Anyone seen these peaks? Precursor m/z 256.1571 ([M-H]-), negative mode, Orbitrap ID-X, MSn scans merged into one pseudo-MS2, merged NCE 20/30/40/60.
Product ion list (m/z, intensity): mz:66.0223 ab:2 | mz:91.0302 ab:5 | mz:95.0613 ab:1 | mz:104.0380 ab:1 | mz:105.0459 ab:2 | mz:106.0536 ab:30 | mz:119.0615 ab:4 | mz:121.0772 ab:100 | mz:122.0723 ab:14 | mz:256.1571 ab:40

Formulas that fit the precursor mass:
C14H19N5 (+1.3 ppm), C11H20FN5O (-3.2 ppm)
Predicted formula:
C14H19N5
What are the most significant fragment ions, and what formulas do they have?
122.0723 C6H8N3-, 121.0772 C7H9N2-, 119.0615 C7H7N2-, 106.0536 C6H6N2-, 91.0302 C5H3N2-
What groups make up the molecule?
piperidine; imidazole
Which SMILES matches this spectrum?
Cc1cnc(C)c(N2CCC(c3ncc[nH]3)CC2)n1
